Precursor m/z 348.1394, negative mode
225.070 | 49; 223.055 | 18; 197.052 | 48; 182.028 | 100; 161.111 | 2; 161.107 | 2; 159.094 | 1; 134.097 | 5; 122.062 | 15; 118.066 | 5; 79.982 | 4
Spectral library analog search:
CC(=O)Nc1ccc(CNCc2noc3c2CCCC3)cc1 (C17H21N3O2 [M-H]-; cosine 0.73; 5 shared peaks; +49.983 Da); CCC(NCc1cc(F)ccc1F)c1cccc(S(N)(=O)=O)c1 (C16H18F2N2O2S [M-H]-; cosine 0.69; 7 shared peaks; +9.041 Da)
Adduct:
[M-H]-
Molecule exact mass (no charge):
349.1460
Which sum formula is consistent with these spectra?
C17H23N3O3S
Which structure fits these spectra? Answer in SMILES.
CCC(NCc1noc2c1CCCC2)c1cccc(S(N)(=O)=O)c1
Name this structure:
3-(1-{[(4,5,6,7-tetrahydro-1,2-benzoxazol-3-yl)methyl]amino}propyl)benzene-1-sulfonamide
MS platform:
Bruker timsTOF Pro 2
Energy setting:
40 eV
CCS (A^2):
180.3
